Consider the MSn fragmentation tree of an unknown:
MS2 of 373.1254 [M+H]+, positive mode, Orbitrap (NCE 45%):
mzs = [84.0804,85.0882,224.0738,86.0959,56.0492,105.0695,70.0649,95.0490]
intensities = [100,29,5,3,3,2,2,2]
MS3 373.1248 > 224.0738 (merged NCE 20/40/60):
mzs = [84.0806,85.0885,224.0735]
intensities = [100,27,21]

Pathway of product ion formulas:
C16H25N2O4S2+ -(C5H11NO2S)-> C11H14NO2S+
1. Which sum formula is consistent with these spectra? C16H24N2O4S2
2. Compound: 1-{[3-(1-piperidinylsulfonyl)phenyl]sulfonyl}piperidine
3. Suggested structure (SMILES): C1CCCCN1S(=O)(=O)c1cccc(S(=O)(=O)N2CCCCC2)c1
